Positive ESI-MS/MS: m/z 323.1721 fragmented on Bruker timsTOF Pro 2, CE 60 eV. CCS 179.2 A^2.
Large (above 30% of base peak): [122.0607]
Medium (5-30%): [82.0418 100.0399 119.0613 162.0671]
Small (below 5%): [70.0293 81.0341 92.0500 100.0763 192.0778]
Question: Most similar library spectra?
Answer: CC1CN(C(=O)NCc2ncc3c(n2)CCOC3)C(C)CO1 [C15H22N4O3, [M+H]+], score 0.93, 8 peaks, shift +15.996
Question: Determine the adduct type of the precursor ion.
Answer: [M+H]+
Question: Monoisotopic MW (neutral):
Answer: 322.1641
Question: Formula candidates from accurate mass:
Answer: C15H22N4O4 (+2.2 ppm), C14H27ClN2O4 (-3.5 ppm), C16H23FN4S (+6.4 ppm), C12H23F5N2O2 (-9.8 ppm); 27 CHNOPSFCl formulas within 10 ppm
Question: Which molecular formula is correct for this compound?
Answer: C15H22N4O4
Question: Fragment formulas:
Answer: 162.0671 C8H8N3O+, 119.0613 C7H7N2+, 100.0399 C4H6NO2+
Question: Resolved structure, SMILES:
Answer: COC1CN(C(=O)NCc2ncc3c(n2)CCOC3)CC1OC
